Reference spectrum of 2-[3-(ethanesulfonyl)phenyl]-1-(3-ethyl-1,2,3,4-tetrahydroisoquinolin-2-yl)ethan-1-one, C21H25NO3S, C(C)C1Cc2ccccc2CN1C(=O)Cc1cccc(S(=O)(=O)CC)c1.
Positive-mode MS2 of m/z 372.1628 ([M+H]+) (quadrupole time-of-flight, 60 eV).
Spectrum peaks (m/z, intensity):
strong (>30%): 91.0548 105.0704 115.0548 117.0705 130.0772
medium (5-30%): 128.0627 129.0704 183.0482
